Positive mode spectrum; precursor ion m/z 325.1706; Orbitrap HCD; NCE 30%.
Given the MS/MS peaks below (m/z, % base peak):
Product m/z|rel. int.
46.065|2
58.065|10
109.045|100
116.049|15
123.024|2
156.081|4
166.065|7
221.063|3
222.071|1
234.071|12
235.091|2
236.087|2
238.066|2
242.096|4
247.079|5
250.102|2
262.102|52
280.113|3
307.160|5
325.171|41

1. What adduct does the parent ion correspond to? [M+H]+
2. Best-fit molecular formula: C20H21FN2O
3. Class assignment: Phenylbutylamines
4. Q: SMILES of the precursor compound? CN(C)CCCC1(c2ccc(F)cc2)OCc2cc(C#N)ccc21
5. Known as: Escitalopram
